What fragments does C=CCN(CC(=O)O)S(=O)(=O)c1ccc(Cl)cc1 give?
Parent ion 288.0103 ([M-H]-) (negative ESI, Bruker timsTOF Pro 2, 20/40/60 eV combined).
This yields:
high (over 30%): 174.9614 [C6H4ClO2S-]. mid (5 to 30%): 110.9995 [C6H4Cl-] / 230.0051 [C9H9ClNO2S-]. low (up to 5%): 126.9930.
CCS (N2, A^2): 243.1
